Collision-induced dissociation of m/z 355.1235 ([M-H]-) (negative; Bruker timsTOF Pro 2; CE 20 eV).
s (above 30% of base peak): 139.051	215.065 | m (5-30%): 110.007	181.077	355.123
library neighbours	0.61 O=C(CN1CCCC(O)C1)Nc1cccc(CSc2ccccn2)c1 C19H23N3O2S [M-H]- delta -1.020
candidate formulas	C18H20N4O2S (+0.2 ppm), C13H24O11 (-3.0 ppm), C19H21N2O3P (+5.0 ppm); 80 CHNOPSFCl formulas within 10 ppm
formula	C18H20N4O2S
smiles	NC(=O)C1(NCC(=O)Nc2cccc(CSc3ccccn3)c2)CC1
name	1-{[({3-[(pyridin-2-ylsulfanyl)methyl]phenyl}carbamoyl)methyl]amino}cyclopropane-1-carboxamide
